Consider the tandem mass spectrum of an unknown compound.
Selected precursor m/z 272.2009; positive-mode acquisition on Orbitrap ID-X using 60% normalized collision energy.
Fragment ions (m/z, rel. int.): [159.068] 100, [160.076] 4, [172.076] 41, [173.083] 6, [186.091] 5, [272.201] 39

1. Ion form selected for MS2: [M+H]+
2. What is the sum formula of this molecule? C18H25NO
3. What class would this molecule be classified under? Organoheterocyclic compounds > Quinolines and derivatives
4. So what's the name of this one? 2-Nonylquinolin-4(1h)-One
5. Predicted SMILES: CCCCCCCCCc1cc(=O)c2ccccc2[nH]1
